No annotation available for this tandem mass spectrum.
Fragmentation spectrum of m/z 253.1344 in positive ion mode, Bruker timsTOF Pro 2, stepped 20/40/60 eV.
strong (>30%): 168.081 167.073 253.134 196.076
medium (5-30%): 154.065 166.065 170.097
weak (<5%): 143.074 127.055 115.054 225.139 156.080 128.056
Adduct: [M+H]+
Formula: C16H16N2O
Smiles: O=C(NC1CC1)C1CC1c1ccnc2ccccc12
